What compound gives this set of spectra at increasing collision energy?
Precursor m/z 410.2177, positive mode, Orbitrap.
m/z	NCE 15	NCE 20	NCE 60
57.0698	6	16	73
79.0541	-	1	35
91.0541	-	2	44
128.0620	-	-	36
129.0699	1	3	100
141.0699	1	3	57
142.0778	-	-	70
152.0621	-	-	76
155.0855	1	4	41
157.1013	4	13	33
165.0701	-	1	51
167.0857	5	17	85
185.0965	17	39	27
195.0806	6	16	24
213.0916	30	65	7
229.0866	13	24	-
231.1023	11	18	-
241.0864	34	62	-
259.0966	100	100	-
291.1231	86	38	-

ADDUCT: [M+NH4]+
FRAGMENTS: 291.1231 C16H19O5+; 259.0966 C15H15O4+; 241.0864 C15H13O3+; 231.1023 C14H15O3+; 229.0866 C14H13O3+; 213.0916 C14H13O2+; 185.0965 C13H13O+; 57.0698 C4H9+
FORMULA: C21H28O7
CLASS: Prenol lipids / Terpene lactones
SMILES: C=C1C(=O)OC2C=C(CO)CCC=C(C=O)C(OC)C(OC(=O)C(C)CC)C12
REPORTED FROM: Lecocarpus lecocarpoides, Acanthospermum hispidum
